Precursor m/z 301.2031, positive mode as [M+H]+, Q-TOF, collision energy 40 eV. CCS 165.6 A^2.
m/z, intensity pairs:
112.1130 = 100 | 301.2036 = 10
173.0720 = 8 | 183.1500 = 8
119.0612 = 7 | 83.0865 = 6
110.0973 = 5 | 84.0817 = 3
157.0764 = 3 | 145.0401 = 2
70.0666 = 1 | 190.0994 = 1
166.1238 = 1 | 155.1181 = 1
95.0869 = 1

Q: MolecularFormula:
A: C17H24N4O
Q: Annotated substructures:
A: amide, secondary amine, benzene ring, piperidine, imidazole
Q: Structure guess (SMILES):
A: CC1(CNC(=O)CCn2cnc3ccccc32)CCNCC1
